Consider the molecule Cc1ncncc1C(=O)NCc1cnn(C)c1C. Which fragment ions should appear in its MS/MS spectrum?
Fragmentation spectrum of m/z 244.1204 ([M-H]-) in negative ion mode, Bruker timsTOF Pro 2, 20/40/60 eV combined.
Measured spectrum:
ion at 93.0463, 1.00 [C5H5N2-]
ion at 122.0719, 0.02 [C6H8N3-]
ion at 136.0512, 0.68 [C6H6N3O-]
ion at 244.1206, 0.46 [C12H14N5O-]
